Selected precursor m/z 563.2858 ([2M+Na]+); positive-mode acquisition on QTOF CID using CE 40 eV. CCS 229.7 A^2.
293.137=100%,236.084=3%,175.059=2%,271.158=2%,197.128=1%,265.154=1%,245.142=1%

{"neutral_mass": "270.1481", "formula": "C15H18N4O", "groups": "amide; benzene ring", "smiles": "CC1CN(C(=O)Cc2nc(C)n[nH]2)C1c1ccccc1"}
